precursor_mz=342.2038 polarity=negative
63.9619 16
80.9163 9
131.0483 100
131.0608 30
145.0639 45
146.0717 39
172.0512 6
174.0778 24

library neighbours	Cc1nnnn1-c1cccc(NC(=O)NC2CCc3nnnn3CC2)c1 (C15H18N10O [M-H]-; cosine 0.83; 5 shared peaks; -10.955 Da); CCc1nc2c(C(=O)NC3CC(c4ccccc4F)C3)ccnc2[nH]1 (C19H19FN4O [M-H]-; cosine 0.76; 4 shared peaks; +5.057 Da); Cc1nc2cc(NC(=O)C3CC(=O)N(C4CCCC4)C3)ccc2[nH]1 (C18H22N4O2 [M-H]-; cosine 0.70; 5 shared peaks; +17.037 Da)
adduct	[M-H]-
formula	C17H25N7O
precursor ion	C17H24N7O-
smiles	Cc1nnnn1-c1cccc(NC(=O)NCCN2CCC(C)CC2)c1
instrument	Orbitrap ID-X
collision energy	NCE 60%
